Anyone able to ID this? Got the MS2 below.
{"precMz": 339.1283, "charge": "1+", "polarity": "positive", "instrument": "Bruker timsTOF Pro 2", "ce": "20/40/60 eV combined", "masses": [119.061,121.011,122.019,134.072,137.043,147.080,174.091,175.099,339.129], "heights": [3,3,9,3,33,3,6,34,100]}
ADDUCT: [M+H]+
FRAGMENTS: 175.099 C9H11N4+; 137.043 C8H9S+; 122.019 C7H6S+; 121.011 C7H5S+
FORMULA: C18H18N4OS
NAME: N-[3-(5-methyl-1H-1,2,4-triazol-3-yl)phenyl]-2-[4-(methylsulfanyl)phenyl]acetamide
SMILES: CSc1ccc(CC(=O)Nc2cccc(-c3n[nH]c(C)n3)c2)cc1
